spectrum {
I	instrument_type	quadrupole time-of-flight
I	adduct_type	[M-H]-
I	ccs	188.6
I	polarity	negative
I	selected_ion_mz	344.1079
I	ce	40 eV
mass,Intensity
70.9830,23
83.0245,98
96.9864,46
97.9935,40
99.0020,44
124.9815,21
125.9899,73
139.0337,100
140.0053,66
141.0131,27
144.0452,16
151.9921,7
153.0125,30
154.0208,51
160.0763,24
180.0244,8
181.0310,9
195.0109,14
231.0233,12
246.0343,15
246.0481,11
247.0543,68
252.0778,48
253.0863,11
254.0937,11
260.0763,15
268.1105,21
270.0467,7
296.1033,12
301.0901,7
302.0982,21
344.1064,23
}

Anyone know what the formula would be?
C17H19N3O3S
Best-matching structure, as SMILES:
c1(NC(C)=O)nc(C(=O)N(Cc2ccc(OC)cc2)C2CC2)cs1
